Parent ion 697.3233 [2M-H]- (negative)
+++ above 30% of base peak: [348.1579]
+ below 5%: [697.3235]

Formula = C18H19N7O
Fragments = 348.1579 C18H18N7O-
Instrument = Bruker timsTOF Pro 2
Collision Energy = 20 eV
Ccs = 276.7
